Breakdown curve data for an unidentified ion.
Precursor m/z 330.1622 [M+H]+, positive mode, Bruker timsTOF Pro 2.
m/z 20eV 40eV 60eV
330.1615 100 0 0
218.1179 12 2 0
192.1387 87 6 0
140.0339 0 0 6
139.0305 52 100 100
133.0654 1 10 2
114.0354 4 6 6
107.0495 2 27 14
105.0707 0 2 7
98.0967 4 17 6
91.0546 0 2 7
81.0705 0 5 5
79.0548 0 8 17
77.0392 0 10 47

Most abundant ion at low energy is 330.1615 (C18H21FN3O2+); at high energy it is 139.0305 (C6H4FN2O+).
FRAGMENTS	218.1179 C13H16NO2+; 192.1387 C12H18NO+; 139.0305 C6H4FN2O+; 107.0495 C7H7O+; 98.0967 C6H12N+
FORMULA	C18H20FN3O2
SMILES	O=C(Nc1ccncc1F)N1CCC(COc2ccccc2)CC1
